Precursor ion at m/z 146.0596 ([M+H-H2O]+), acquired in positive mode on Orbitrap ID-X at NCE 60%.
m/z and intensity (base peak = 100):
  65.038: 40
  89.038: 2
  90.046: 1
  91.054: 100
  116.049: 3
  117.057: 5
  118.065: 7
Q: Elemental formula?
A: C9H9NO2
Q: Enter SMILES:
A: c1ccc2c(c1C(=O)O)NCC2
